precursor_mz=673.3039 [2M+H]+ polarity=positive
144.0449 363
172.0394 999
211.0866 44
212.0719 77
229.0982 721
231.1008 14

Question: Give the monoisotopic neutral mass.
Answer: 336.1474
Question: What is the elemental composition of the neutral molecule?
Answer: C20H20N2O3
Question: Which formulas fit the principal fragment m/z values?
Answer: 229.0982 C13H13N2O2+; 172.0394 C10H6NO2+; 144.0449 C9H6NO+
Question: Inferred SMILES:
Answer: c1c(C(=O)NCC(C)Oc2cccc(C)c2)[nH]c(=O)c2ccccc12
Question: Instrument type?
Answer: Bruker timsTOF Pro 2
Question: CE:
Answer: 60 eV
Question: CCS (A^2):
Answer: 263.0
